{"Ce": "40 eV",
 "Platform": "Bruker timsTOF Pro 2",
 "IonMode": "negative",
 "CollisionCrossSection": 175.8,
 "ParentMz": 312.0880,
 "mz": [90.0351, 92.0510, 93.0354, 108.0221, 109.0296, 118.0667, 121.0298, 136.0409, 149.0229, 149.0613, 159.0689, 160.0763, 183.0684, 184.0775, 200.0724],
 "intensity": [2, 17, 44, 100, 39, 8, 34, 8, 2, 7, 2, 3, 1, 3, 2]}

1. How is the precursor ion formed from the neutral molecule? [M-H]-
2. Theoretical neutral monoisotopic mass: 313.0950
3. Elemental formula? C17H15NO5
4. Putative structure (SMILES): CC1Oc2ccccc2OC1C(=O)Nc1cccc(C(=O)O)c1
